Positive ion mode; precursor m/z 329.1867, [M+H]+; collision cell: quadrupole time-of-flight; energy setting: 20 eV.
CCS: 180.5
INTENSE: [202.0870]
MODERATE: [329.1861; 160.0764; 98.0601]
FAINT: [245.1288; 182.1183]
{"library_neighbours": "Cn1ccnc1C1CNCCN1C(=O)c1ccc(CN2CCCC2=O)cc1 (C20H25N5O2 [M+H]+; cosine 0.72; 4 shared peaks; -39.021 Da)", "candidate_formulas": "C13H30Cl2N4O (-0.7 ppm), C11H26ClFN6O2 (+1.4 ppm), C19H24N2O3 (+2.2 ppm), C19H24F4 (-6.1 ppm); 37 CHNOPSFCl formulas within 10 ppm", "formula": "C19H24N2O3", "fragments": "202.0870 C12H12NO2+, 160.0764 C10H10NO+, 98.0601 C5H8NO+", "smiles": "O=C1CCc2ccccc2N1CCC(=O)N1CCOCC1C1CC1"}
